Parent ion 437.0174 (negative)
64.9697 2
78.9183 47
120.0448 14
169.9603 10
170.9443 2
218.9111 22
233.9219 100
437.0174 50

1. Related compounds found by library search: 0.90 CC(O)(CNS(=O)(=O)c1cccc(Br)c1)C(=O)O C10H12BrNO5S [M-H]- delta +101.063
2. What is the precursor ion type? [M-H]-
3. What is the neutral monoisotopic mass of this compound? 438.0249
4. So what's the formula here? C18H19BrN2O4S
5. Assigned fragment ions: 233.9219 C6H5BrNO2S-; 218.9111 C6H4BrO2S-; 120.0448 C7H6NO-; 78.9183 Br-
6. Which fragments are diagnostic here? 78.9183 = bromide
7. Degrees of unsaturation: 10
8. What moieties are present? lactam, methoxy, sulfonamide, benzene ring, aryl bromide
9. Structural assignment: O(C)c1ccc(N2CC(CNS(=O)(=O)c3ccc(Br)cc3)CC2=O)cc1
10. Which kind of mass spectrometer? Orbitrap ID-X
11. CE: NCE 20/45/60 merged
